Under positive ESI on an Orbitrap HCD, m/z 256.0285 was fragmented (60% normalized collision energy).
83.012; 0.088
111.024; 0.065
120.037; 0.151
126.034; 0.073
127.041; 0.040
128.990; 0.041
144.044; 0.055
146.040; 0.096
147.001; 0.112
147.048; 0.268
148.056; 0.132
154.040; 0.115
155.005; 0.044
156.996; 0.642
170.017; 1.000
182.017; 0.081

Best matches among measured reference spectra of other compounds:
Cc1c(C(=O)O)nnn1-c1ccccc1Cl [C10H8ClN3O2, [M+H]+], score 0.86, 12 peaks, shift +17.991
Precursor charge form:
[M+H]+
Formulas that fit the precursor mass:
C10H7ClFN3O2 (+0.6 ppm), C11H11ClNO2P (-1.4 ppm), C6H8F2N3O4P (-3.2 ppm); 12 CHNOPSFCl formulas within 5 ppm
Write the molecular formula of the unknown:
C10H7ClFN3O2
Functional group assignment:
carboxylic acid; benzene ring; aryl fluoride; aryl chloride
Proposed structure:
Cc1c(C(=O)O)nnn1-c1ccc(F)c(Cl)c1
Name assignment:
1-(3-chloro-4-fluorophenyl)-5-methyl-1H-1,2,3-triazole-4-carboxylic acid
